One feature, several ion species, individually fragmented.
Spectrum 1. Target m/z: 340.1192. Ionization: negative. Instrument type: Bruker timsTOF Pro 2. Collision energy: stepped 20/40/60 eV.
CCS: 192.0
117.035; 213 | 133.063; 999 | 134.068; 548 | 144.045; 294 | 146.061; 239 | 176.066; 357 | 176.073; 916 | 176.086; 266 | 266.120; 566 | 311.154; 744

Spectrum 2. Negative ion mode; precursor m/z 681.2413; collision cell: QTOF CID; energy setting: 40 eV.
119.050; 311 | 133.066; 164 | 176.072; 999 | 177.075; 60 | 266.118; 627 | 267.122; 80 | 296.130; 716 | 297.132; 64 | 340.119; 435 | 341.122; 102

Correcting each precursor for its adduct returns 341.1265 from 340.1192 as [M-H]-, 341.1243 from 681.2413 as [2M-H]-.
Question: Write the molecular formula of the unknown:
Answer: C19H19NO5
Question: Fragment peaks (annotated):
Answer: from the [2M-H]- precursor, 340.119 C19H18NO5-, 296.130 C18H18NO3-, 266.118 C17H16NO2-, 176.072 C10H10NO2-, 119.050 C8H7O-
Question: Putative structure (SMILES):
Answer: COc1ccc(CNC(=O)C2COc3ccccc3C2)cc1C(=O)O
Question: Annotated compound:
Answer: 5-{[(3,4-dihydro-2H-1-benzopyran-3-yl)formamido]methyl}-2-methoxybenzoic acid
